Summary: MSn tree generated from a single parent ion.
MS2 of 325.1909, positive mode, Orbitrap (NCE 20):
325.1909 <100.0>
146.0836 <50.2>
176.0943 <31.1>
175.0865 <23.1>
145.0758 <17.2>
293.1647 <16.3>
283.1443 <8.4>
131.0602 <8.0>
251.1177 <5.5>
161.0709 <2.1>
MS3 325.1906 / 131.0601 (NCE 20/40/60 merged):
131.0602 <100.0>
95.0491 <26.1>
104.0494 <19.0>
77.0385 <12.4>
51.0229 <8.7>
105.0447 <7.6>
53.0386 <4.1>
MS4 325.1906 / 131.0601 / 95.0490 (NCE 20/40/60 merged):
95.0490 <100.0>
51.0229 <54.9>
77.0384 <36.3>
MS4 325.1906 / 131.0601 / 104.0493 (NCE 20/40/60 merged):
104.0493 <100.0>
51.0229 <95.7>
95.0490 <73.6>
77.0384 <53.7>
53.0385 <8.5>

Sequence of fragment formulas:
C20H25N2O2+, minus C12H18O2 gives C8H7N2+, minus CHN gives C7H6N+
Question: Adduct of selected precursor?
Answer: [M+H]+
Question: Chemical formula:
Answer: C20H24N2O2
Question: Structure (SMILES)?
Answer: COCn1c(COc2cc(C)ccc2C(C)C)nc2ccccc21
